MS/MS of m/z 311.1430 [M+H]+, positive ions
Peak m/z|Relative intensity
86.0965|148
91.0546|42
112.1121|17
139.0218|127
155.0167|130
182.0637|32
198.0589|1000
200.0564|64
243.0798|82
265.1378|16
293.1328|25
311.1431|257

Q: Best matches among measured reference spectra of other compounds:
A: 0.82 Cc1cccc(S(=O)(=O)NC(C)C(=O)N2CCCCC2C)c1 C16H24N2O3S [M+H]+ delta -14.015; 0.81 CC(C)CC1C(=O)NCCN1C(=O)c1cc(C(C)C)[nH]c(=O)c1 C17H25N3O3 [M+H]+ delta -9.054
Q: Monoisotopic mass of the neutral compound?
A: 310.1351
Q: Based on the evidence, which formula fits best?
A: C15H22N2O3S
Q: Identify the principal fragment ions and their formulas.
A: 243.0798 C10H15N2O3S+; 198.0589 C9H12NO2S+; 155.0167 C7H7O2S+; 139.0218 C7H7OS+; 86.0965 C5H12N+
Q: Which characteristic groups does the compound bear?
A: amide, sulfonamide, benzene ring
Q: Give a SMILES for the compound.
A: Cc1cccc(S(=O)(=O)NC(C)C(=O)NC2CCCC2)c1
Q: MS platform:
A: Bruker timsTOF Pro 2
Q: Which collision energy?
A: 20 eV
Q: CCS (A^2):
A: 176.6
